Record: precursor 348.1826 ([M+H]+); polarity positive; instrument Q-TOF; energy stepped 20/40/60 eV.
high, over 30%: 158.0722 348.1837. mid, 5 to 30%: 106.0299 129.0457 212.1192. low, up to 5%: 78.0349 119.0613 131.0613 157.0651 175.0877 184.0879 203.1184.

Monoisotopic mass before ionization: 347.1746. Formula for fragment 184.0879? C11H10N3+. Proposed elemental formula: C20H21N5O. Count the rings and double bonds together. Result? 13. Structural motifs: amide, aniline nitrogen, benzene ring, pyridine, piperidine, pyrimidine. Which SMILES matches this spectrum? CN(C(=O)c1ccncc1)C1CCN(c2ncnc3ccccc23)CC1.
